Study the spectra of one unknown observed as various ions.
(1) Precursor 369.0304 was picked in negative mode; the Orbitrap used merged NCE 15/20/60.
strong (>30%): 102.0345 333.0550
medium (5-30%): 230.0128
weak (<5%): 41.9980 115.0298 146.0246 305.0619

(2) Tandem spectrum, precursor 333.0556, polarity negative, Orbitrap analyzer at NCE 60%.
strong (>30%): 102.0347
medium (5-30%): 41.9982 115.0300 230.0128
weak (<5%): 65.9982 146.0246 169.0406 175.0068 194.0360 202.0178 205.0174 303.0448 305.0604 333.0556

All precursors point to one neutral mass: 334.0610 from 369.0304 as [M+Cl]-; 334.0629 from 333.0556 as [M-H]-.
{"formula": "C18H11ClN4O", "fragments": "from the [M+Cl]- precursor, 333.0550 C18H10ClN4O-; 230.0128 C11H5ClN3O-; 115.0298 C7H3N2-; 102.0345 C7H4N-; 41.9980 CNO-", "smiles": "N#Cc1ccc(C(=O)Nc2cnc(-c3cccc(Cl)c3)nc2)cc1", "name": "N-[2-(3-chlorophenyl)pyrimidin-5-yl]-4-cyanobenzamide"}
